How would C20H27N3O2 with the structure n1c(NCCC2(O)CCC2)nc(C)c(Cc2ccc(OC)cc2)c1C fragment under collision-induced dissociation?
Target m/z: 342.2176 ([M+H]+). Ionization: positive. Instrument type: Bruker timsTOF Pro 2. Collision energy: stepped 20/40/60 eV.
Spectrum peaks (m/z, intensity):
121.0667,0.09 "C8H9O+";136.0879,0.02 "C7H10N3+";148.0878,0.14 "C8H10N3+";212.1150,0.03;241.1218,0.05;244.1454,0.06 "C14H18N3O+";256.1459,1.00 "C15H18N3O+";324.2081,0.11 "C20H26N3O+";342.2182,0.49 "C20H28N3O2+"
Ion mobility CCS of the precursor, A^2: 188.9
